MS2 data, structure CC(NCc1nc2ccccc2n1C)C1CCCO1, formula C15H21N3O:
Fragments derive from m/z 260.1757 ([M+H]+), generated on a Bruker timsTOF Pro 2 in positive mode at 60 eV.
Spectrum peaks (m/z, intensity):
65.0390 (11, C5H5+), 77.0392 (42, C6H5+), 84.0814 (10, C5H10N+), 91.0547 (13), 92.0500 (100, C6H6N+), 101.0393 (6), 102.0347 (10, C7H4N+), 103.0421 (36), 116.0501 (10, C8H6N+), 117.0570 (16), 118.0531 (19, C7H6N2+), 118.0654 (13), 119.0605 (10, C7H7N2+), 128.0497 (21, C9H6N+), 129.0460 (13, C8H5N2+), 130.0529 (8, C8H6N2+), 132.0685 (4, C8H8N2+), 133.0764 (78, C8H9N2+), 143.0604 (4, C9H7N2+), 145.0765 (76, C9H9N2+)
CCS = 158.5
